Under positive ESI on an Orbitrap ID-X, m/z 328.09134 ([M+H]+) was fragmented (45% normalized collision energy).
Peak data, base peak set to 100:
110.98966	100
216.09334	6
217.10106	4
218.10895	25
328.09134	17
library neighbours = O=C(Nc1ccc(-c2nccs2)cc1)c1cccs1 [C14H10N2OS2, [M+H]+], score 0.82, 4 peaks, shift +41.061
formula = C17H14FN3OS
fragments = 218.10895 C12H13FN3+, 216.09334 C12H11FN3+, 110.98966 C5H3OS+
smiles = O=C(c1ccsc1)N1CCCn2cc(-c3ccccc3F)nc21
name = 2-(2-FLUOROPHENYL)-8-(THIOPHENE-3-CARBONYL)-5H,6H,7H,8H-IMIDAZO[1,2-A]PYRIMIDINE
